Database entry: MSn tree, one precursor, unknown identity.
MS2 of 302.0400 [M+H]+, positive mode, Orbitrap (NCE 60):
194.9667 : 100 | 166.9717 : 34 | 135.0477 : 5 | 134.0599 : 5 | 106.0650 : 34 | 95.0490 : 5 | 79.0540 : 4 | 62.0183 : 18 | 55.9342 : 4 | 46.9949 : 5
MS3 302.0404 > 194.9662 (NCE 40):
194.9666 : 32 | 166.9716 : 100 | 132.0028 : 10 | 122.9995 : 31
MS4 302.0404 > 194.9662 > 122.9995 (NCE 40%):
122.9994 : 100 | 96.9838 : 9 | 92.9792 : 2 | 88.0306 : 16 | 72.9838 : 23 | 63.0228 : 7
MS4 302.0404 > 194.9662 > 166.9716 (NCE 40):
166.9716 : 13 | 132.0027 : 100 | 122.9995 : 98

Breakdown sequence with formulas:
C16H13ClNOS+ -(C7H9N)-> C9H4ClOS+ -(CO)-> C8H4ClS+
FORMULA: C16H12ClNOS
SMILES: CN(C(=O)c1sc2ccccc2c1Cl)c1ccccc1
